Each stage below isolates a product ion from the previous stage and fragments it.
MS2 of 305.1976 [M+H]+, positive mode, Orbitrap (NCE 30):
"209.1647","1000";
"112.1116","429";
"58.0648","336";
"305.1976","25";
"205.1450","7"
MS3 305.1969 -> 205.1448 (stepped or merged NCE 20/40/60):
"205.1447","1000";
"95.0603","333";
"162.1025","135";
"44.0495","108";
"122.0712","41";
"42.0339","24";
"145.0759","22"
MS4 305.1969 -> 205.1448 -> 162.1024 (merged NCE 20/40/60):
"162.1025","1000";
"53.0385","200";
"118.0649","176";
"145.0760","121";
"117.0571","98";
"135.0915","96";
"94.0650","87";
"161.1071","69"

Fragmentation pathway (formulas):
C16H25N4O2+ -(C5H8O2)-> C11H17N4+ -(C2H5N)-> C9H12N3+
FORMULA	C16H24N4O2
SMILES	c1ccnc(OCC2CCCN(CC3CC(=O)N(C)C3)C2)n1
